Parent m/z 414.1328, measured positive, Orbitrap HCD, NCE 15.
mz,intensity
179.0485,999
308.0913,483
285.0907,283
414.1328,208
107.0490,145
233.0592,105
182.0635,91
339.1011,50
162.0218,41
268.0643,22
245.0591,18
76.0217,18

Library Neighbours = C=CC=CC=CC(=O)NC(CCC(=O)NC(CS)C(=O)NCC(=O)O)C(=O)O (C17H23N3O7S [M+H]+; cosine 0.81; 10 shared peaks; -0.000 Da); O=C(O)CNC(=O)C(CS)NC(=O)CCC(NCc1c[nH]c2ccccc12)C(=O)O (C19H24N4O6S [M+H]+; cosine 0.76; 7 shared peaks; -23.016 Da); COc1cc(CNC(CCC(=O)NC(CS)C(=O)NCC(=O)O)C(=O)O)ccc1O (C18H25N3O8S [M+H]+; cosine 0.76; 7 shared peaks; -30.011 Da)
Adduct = [M+H]+
Neutral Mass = 413.1257
Candidate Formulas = C17H23N3O7S (-0.4 ppm), C16H21FN5O5P (-2.2 ppm), C18H24F5NS2 (-3.7 ppm), C17H26ClF2NO4S (+3.9 ppm); 89 CHNOPSFCl formulas within 5 ppm
Formula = C17H23N3O7S
Class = Organic acids and derivatives > Carboxylic acids and derivatives
Groups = carboxylic acid, amide, phenol, primary amine, thioether, benzene ring
Smiles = C(=O)(CCC(N)C(=O)O)NC(CSCc1ccc(O)cc1)C(=O)NCC(=O)O
Name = S-(4-Hydroxybenzyl)glutathione
Reported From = Gastrodia elata
